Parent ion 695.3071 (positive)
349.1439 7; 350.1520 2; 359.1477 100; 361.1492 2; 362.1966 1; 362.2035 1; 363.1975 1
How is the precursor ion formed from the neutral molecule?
[2M+Na]+
What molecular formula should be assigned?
C19H20N4O2
What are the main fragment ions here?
359.1477 C19H20N4NaO2+
rdbe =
12
MS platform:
Bruker timsTOF Pro 2
CE:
20 eV
CCS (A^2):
256.6
